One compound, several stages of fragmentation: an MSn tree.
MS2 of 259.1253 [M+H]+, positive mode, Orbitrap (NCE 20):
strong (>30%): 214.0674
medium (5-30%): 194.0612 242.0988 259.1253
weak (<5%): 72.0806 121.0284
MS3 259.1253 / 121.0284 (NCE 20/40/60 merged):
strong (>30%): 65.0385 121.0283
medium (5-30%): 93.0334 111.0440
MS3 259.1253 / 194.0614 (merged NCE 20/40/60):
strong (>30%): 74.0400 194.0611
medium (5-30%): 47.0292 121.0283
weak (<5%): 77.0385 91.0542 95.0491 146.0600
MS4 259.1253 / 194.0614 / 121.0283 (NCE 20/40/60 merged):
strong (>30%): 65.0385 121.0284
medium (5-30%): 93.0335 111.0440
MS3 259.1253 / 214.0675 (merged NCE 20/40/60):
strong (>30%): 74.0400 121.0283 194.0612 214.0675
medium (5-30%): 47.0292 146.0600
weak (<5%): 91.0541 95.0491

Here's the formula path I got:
C12H17F2N2O2+, minus C5H12F2N2 gives C7H5O2+
C12H17F2N2O2+, minus C2H8FN gives C10H9FNO2+, minus C3H4FN gives C7H5O2+
C12H17F2N2O2+, minus C2H7N gives C10H10F2NO2+
Question: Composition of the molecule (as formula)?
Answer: C12H16F2N2O2
Question: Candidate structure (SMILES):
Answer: FC(F)Oc1ccccc1C(=O)NCCNCC
